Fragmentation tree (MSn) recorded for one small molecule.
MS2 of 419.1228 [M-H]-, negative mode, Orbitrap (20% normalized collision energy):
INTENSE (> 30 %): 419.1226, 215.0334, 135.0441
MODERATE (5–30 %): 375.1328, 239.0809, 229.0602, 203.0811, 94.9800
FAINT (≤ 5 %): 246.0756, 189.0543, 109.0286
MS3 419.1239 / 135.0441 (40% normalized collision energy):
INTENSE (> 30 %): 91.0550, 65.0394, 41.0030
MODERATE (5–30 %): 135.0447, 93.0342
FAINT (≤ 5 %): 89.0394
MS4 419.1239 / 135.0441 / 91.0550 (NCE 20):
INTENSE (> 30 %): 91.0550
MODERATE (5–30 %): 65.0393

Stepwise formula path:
C23H19N2O6-, minus C15H12N2O4 gives C8H7O2-, minus CO2 gives C7H7-
Which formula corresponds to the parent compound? C23H20N2O6
What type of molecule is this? Carboxylic acids and derivatives
What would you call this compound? EiM07-20340
Deduced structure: Cc1c(CC(=O)NC(Cc2c[nH]c3ccccc23)C(=O)O)c(=O)oc2cc(O)ccc12
